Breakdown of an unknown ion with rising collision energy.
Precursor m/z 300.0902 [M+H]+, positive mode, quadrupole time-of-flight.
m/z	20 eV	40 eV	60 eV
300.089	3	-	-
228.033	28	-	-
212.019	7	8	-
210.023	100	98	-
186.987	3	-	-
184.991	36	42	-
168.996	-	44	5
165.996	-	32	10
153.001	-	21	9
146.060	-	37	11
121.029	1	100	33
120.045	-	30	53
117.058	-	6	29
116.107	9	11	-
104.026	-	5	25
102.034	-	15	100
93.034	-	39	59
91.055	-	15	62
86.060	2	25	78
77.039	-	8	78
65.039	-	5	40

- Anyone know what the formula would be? C13H17NO5S
- Putative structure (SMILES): CCC1COCCN1S(=O)(=O)c1ccccc1C(=O)O
